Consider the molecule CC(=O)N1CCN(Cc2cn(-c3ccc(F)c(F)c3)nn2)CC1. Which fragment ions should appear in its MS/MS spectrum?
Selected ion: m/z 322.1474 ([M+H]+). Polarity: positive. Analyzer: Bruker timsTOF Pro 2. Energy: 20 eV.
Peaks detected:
质荷比 | 相对强度 | 归属
:--- | :--- | :---
86.061 | 0.16 | C4H8NO+
87.093 | 0.08 | C4H11N2+
99.093 | 0.05 | C5H11N2+
100.077 | 0.08 | C5H10NO+
111.092 | 0.06 | C6H11N2+
112.077 | 0.14 | C6H10NO+
123.093 | 0.11 | 
126.079 | 0.08 | 
129.103 | 0.51 | C6H13N2O+
141.103 | 0.82 | C7H13N2O+
155.119 | 0.05 | 
165.103 | 0.18 | 
166.047 | 1.00 | 
208.082 | 0.63 | 
235.105 | 0.09 | 
239.100 | 0.15 | 
252.131 | 0.13 | 
280.138 | 0.63 | C13H16F2N5+
294.142 | 0.88 | 
322.149 | 0.98 | C15H18F2N5O+
Ion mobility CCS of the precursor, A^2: 179.6
